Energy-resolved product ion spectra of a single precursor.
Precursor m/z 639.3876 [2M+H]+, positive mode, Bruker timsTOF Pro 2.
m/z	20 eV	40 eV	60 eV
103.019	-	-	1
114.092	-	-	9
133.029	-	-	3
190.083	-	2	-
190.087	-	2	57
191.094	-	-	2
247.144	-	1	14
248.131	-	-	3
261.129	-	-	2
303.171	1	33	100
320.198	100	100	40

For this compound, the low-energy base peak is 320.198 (C17H26N3O3+) and the high-energy base peak is 303.171 (C17H23N2O3+).
1. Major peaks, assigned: 320.198 C17H26N3O3+; 303.171 C17H23N2O3+; 247.144 C14H19N2O2+; 190.087 C11H12NO2+
2. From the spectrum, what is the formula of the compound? C17H25N3O3
3. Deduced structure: CCCNC(=O)c1cccc(C(=O)N2CCCOC(CN)C2)c1
4. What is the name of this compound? 3-[2-(aminomethyl)-1,4-oxazepane-4-carbonyl]-N-propylbenzamide
